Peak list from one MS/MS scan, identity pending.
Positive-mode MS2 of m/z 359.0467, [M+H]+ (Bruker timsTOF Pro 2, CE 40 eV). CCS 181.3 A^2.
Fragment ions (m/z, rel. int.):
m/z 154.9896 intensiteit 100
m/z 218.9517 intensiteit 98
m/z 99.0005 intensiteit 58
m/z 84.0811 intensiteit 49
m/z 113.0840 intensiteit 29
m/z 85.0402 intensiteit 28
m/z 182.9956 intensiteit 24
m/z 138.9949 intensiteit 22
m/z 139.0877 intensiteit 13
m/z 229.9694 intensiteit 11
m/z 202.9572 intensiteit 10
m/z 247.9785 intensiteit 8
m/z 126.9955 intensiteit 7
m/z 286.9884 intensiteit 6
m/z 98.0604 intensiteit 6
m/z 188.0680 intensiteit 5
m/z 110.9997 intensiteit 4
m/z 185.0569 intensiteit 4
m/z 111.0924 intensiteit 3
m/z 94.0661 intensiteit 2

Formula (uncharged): C14H15ClN2O5S. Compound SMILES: O=C(O)c1ccc(S(=O)(=O)N2CC(=O)N(CC3CC3)C2)c(Cl)c1.
